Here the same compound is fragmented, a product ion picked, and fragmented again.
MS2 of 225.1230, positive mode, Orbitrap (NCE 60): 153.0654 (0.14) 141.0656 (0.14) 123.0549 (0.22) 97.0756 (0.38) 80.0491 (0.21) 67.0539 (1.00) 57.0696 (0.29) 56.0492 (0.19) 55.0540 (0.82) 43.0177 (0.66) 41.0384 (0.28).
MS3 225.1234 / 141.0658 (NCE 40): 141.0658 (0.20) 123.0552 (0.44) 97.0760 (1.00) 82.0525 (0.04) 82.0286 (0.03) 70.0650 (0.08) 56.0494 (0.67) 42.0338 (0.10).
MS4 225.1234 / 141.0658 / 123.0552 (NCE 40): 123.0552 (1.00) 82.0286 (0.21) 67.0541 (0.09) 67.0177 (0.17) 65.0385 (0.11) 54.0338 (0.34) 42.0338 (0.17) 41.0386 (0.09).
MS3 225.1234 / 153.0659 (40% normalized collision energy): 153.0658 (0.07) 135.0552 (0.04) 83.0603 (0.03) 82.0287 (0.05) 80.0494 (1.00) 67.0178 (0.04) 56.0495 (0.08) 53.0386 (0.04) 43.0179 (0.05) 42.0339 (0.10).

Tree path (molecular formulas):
C11H17N2O3+, minus C5H8O gives C6H9N2O2+, minus H2O gives C6H7N2O+
C11H17N2O3+, minus C4H8O gives C7H9N2O2+
{"adduct": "[M+H]+", "formula": "C11H16N2O3", "smiles": "Cc1nn(C2CCOCC2)c(C)c1C(=O)O"}
